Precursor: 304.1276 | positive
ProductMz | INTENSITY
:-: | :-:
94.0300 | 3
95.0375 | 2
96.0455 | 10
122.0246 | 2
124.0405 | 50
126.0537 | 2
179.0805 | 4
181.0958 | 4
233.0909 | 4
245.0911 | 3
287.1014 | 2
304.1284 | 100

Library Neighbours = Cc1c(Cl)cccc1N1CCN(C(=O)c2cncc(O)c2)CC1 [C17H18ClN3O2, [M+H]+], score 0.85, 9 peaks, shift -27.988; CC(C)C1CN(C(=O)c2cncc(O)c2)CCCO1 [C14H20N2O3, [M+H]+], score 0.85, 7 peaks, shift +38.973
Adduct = [M+H]+
Formula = C13H16F3N3O2
Fragments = 181.0958 C7H12F3N2+, 179.0805 C9H11N2O2+, 124.0405 C6H6NO2+
Smiles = O=C(c1cncc(O)c1)N1CCCN(CC(F)(F)F)CC1
Name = 5-[4-(2,2,2-trifluoroethyl)-1,4-diazepane-1-carbonyl]pyridin-3-ol
Instrument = Bruker timsTOF Pro 2
Collision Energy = 20/40/60 eV combined
Ccs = 164.1
